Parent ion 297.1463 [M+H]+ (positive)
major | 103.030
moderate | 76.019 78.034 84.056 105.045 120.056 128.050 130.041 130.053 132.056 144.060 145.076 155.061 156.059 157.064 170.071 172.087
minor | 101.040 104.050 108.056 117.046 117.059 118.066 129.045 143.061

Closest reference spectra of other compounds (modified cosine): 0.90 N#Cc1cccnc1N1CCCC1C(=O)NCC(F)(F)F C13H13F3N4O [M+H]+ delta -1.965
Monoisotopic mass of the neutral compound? 296.1386
Possible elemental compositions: C15H16N6O (+1.6 ppm), C7H17F5N6O (+2.1 ppm), C20H18F2 (+4.6 ppm), C14H20N2O5 (+6.1 ppm), C12H22F2N2O2S (+6.8 ppm); 30 CHNOPSFCl formulas within 10 ppm
Which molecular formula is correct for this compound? C15H16N6O
Major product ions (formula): 155.061 C10H7N2+; 103.030 C6H3N2+; 76.019 C5H2N+
Report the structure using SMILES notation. CC(=O)Nc1ccn(C2CCN(c3ncccc3C#N)C2)n1
MS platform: Bruker timsTOF Pro 2
Which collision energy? 60 eV
Collision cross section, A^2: 164.6
